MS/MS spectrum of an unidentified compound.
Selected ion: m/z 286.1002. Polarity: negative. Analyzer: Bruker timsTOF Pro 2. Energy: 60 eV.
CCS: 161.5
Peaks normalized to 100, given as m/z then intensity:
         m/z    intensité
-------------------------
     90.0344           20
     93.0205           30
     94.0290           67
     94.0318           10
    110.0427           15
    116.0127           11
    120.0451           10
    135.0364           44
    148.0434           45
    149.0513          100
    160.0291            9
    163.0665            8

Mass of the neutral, [M-H]- basis: 286.1002 + 1.0073 = 287.1075 Da
Formula: C15H14FN3O2, +1.6 ppm, RDBE 10 (one of 30 candidates at 10 ppm).
Annotated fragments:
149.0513 C8H6FN2-, loss of C7H7NO2
148.0434 C8H5FN2-, loss of C7H8NO2
135.0364 C7H4FN2-, loss of C8H9NO2
110.0427 C6H5FN-, loss of C9H8N2O2
94.0290 C5H4NO-, loss of C10H9FN2O
93.0205 C5H3NO-, loss of C10H10FN2O
90.0344 C6H4N-, loss of C9H9FN2O2
Substructure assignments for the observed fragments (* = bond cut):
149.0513 *N1CCN(*)c2cc(F)ccc21
148.0434 *N1CCN(*)c2cc(F)ccc21
94.0290 *c1ncccc1O
93.0205 *c1ncccc1O
Record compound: 2-(6-fluoro-4-methyl-1,2,3,4-tetrahydroquinoxaline-1-carbonyl)pyridin-3-ol [C15H14FN3O2] CN1CCN(C(=O)c2ncccc2O)c2ccc(F)cc21
